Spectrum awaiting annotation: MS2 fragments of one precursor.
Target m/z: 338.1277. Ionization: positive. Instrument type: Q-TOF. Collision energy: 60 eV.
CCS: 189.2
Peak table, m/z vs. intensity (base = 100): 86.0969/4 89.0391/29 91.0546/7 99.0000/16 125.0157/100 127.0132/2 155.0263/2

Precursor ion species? [M+H]+
Neutral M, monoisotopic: 337.1193
Formula, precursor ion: C16H21ClN3O3+
Fragmentation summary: 125.0157 C7H6Cl+; 99.0000 C5H4Cl+; 89.0391 C7H5+
Formula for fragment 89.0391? C7H5+
From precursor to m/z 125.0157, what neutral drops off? C9H15N3O3
Which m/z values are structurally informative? 125.0157 = chlorobenzyl; 91.0546 = benzyl/tropylium
Formula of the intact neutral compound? C16H20ClN3O3
Determine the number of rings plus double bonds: 8
Which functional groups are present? methoxy, tertiary amine, benzene ring, morpholine, aryl chloride
Structural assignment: COc1ccc(Cl)cc1Cc1noc(C2CN(C)CC(C)O2)n1
